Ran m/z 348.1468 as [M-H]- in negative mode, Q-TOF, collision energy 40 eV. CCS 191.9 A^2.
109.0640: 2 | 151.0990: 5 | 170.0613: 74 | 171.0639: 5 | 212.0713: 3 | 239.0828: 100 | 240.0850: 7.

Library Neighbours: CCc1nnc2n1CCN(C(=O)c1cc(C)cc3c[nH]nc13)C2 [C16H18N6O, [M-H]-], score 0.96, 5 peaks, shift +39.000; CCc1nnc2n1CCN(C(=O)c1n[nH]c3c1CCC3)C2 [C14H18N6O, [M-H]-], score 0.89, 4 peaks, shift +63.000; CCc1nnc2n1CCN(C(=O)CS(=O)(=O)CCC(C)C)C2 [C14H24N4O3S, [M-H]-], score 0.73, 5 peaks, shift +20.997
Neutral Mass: 349.1539
Formula: C19H19N5O2
Fragments: 239.0828 C14H11N2O2-; 170.0613 C11H8NO-; 151.0990 C7H11N4-
Groups: amide, benzene ring, pyridine
Smiles: CCc1nnc2n1CCN(C(=O)c1ccc(-c3ccccc3)[nH]c1=O)C2
